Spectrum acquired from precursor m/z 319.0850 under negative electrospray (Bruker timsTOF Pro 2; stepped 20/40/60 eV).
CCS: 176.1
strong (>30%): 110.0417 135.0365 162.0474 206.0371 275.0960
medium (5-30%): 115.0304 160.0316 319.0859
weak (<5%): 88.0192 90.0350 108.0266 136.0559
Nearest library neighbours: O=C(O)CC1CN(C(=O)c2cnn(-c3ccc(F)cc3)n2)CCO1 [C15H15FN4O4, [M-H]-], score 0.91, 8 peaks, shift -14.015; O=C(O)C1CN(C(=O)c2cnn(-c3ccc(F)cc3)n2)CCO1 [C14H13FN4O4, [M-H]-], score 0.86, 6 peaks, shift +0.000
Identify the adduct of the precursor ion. [M-H]-
Top-ranked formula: C14H13FN4O4
Formula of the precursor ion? C14H12FN4O4-
RDBE: 10
SMILES: O=C(O)C1COCCN1C(=O)c1cnn(-c2ccc(F)cc2)n1
